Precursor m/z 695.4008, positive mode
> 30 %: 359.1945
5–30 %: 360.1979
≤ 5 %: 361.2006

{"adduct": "[2M+Na]+", "formula": "C18H28N2O4", "precursor_ion": "C36H56N4NaO8+", "instrument": "Bruker timsTOF Pro 2", "collision_energy": "20 eV", "ccs": "266.0"}
